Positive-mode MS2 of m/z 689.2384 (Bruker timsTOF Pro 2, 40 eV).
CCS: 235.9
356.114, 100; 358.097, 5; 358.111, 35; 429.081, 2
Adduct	[2M+Na]+
Formula	C17H20ClN3O2
Rdbe	9
